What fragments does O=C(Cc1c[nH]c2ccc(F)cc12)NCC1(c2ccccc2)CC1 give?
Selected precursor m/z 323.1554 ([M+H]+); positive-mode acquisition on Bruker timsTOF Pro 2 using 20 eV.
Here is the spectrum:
Big peaks (30-100%): 148.057 [C9H7FN+], 148.113 | Mid-size peaks (5-30%): 131.087, 323.157 [C20H20FN2O+] | Small peaks (0-5%): 193.078 [C10H10FN2O+]
CCS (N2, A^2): 175.7
